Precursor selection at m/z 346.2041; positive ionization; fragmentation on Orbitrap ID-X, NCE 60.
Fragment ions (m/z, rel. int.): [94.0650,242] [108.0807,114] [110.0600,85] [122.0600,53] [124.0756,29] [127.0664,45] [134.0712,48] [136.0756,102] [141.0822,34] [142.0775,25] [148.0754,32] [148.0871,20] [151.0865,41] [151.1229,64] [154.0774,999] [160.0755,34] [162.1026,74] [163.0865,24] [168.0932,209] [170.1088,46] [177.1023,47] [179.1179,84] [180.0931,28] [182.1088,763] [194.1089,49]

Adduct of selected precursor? [M+H]+
Deduce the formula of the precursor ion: C18H25FN5O+
Annotate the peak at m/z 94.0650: C6H8N+
What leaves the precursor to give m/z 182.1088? C9H12N2O
Write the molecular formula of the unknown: C18H24FN5O
Substructures: tertiary amine; aniline nitrogen; pyridine; pyrimidine; aryl fluoride
In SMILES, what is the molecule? O=c1cc(CN2CCCN(c3ncnc(CC)c3F)CC2)ccn1C
